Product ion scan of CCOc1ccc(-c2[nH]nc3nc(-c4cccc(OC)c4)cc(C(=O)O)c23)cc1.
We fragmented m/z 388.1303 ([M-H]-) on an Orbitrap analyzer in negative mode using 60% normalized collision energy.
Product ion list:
```text
• 143.0243=38
• 182.0476=86
• 197.0711=38
• 208.0506=100 (C12H6N3O-)
• 299.0692=41
• 300.0767=70 (C18H10N3O2-)
• 314.0925=83 (C19H12N3O2-)
• 315.1005=60
```
